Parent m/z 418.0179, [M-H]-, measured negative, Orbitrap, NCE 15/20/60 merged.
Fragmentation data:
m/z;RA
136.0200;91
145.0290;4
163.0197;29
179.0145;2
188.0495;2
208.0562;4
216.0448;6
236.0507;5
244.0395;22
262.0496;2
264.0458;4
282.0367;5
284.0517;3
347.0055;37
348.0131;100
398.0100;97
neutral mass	419.0251
precursor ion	C17H9F5NO4S-
fragments	398.0100 C17H8F4NO4S-, 163.0197 C9H4FO2-, 136.0200 C7H3FNO-
neutral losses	FH (hydrogen fluoride) to 398.0100
formula	C17H10F5NO4S
rdbe	11
class	Organooxygen compounds / Ethers
groups	alcohol; nitrile; benzene ring; aryl fluoride
name	(Rac)-PT2399
smiles	N#Cc1cc(F)cc(Oc2ccc(S(=O)(=O)C(F)F)c3c2CC(F)(F)C3O)c1
